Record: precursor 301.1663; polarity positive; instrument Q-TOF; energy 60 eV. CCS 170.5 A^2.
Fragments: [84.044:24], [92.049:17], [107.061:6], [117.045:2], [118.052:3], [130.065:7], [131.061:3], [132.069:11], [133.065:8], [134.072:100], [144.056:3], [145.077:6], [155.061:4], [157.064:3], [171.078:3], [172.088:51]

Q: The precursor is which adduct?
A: [M+H]+
Q: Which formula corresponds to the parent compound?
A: C16H20N4O2
Q: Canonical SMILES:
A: CC(C)(C)n1c(NC(=O)C2CCC(=O)N2)nc2ccccc21
